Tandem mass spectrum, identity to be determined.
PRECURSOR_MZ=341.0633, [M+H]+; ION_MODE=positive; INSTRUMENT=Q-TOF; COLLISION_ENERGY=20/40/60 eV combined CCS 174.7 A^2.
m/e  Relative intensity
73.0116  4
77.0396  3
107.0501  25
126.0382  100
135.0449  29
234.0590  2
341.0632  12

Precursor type [M+H]+; M(neutral) = 341.0633 - 1.0073 = 340.0560 Da.
119 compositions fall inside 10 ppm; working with C14H16N2O4S2 (+2.6 ppm; RDBE 8).
Subformula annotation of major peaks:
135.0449 C8H7O2+, loss of C6H10N2O2S2
126.0382 C6H8NS+, loss of C8H9NO4S
107.0501 C7H7O+, loss of C7H10N2O3S2
77.0396 C6H5+, loss of C8H12N2O4S2; phenyl
Each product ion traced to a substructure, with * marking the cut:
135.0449 *Cc1ccc(C(=O)O)cc1
126.0382 *C(C)c1nc(C)cs1
107.0501 *C(=O)c1ccc(*)cc1
77.0396 *c1ccc(*)cc1
Best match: Cc1csc(C(C)NS(=O)(=O)Cc2ccc(C(=O)O)cc2)n1 [C14H16N2O4S2]
